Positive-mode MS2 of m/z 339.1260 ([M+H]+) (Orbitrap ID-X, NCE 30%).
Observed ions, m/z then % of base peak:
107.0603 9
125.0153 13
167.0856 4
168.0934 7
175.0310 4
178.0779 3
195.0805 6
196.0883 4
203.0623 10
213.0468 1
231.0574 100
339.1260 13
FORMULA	C20H19ClN2O
SMILES	Clc1ccc(COc2cccc(CNCc3ccccn3)c2)cc1
